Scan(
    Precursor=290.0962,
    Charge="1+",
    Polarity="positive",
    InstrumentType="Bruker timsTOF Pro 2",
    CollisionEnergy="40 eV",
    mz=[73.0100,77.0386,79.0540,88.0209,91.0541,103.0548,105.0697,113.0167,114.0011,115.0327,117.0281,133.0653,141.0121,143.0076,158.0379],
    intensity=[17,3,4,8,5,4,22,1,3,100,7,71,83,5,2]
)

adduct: [M+H]+
formula: C14H15N3O2S
fragments: 141.0121 C5H5N2OS+; 133.0653 C9H9O+; 115.0327 C4H7N2S+
diagnostic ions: 91.0541 = benzyl/tropylium, 77.0386 = phenyl
smiles: Cc1cnc(NC(=O)NC2c3ccccc3CC2O)s1
name: 1-[(1S,2R)-2-hydroxy-2,3-dihydro-1H-inden-1-yl]-3-(5-methyl-1,3-thiazol-2-yl)urea
